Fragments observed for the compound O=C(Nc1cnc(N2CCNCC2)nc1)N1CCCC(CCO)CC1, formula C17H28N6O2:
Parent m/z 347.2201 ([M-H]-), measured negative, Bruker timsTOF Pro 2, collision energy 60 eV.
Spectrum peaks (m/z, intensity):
# strong [>30%]
108.044 [C6H6NO-], 134.061 [C8H8NO-], 147.032 [C6H3N4O-], 149.047 [C6H5N4O-], 178.110 [C8H12N5-], 204.089 [C9H10N5O-]
# medium [5-30%]
107.012, 107.050 [C7H7O-], 121.052 [C5H5N4-], 140.108 [C8H14NO-], 159.031 [C7H3N4O-], 161.047 [C7H5N4O-]
CCS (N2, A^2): 193.7
